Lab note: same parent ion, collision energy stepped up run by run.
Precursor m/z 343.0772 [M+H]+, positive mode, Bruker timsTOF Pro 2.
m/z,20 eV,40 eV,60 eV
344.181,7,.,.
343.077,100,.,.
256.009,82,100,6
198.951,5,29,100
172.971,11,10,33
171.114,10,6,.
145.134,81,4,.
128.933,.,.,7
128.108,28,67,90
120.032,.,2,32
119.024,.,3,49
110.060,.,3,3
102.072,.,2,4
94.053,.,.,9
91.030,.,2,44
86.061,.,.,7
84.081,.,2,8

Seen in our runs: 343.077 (C13H20BrN4O2+) tops the low-energy scan, 198.951 (C6H4BrN2O+) tops the high-energy scan.
{"formula": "C13H19BrN4O2", "smiles": "CC(CN1CCOCC1)NC(=O)Nc1ccncc1Br"}
